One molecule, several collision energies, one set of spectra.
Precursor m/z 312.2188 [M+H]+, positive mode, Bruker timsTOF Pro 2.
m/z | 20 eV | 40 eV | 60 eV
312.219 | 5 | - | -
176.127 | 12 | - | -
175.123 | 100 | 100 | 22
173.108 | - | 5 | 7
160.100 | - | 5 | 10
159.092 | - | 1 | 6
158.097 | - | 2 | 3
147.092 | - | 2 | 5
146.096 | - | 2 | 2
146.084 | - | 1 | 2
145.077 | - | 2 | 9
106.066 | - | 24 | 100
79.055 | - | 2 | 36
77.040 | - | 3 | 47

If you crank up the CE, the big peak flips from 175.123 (C11H15N2+) to 106.066 (C7H8N+).
Question: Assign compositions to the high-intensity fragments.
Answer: 175.123 C11H15N2+; 106.066 C7H8N+; 77.040 C6H5+
Question: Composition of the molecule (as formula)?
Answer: C18H25N5
Question: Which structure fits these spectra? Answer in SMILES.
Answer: Cc1ccc(CNc2ccnc(C(C)C)n2)c(N2CCCC2)n1
